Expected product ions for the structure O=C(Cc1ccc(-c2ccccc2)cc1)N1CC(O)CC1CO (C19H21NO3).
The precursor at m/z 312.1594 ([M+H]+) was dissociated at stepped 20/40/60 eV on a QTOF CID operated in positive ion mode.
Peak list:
**+++ over 30%** 118.087; 167.086; 312.160
**++ 5 to 30%** 82.066; 100.076; 152.063; 165.070
**+ up to 5%** 128.063; 294.149
CCS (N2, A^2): 181.6
